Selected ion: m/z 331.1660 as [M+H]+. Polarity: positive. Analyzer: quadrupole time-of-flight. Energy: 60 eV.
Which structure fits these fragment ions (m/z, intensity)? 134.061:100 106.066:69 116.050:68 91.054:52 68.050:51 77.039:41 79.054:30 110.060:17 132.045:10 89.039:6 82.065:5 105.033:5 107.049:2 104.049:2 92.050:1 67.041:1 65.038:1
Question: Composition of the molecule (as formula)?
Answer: C18H22N2O4
Question: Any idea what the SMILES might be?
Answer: CCOC(=O)c1ccccc1N(C)C(=O)CCc1c(C)noc1C
